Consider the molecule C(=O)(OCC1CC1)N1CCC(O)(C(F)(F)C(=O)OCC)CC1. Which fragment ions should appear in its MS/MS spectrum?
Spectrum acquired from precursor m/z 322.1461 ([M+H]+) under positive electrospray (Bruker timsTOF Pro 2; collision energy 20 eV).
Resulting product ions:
140.0512=7, 149.0419=6 C6H7F2O2+, 178.0678=7 C7H10F2NO2+, 186.0930=5 C9H13FNO2+, 206.0995=80 C9H14F2NO2+, 224.1101=61 C9H16F2NO3+, 236.1099=6 C10H16F2NO3+, 250.0896=100 C10H14F2NO4+,
260.1462=10 C13H20F2NO2+, 278.1577=19 C13H22F2NO3+, 304.1369=5 C14H20F2NO4+, 322.1464=68 C14H22F2NO5+
